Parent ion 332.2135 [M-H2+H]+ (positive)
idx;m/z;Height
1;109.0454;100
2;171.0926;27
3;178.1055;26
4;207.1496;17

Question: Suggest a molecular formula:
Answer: C19H28FN3O
Question: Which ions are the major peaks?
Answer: 207.1496 C12H19N2O+, 178.1055 C11H13FN+, 109.0454 C7H6F+
Question: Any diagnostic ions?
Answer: 109.0454 = fluorobenzyl
Question: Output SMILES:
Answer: CC(N)C1CCCN(C(=O)C2CCCN2Cc2ccc(F)cc2)C1
Question: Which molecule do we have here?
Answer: 1-(1-{1-[(4-fluorophenyl)methyl]pyrrolidine-2-carbonyl}piperidin-3-yl)ethan-1-amine
Question: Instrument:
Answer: Bruker timsTOF Pro 2
Question: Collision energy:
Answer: 40 eV
Question: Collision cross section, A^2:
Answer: 179.8
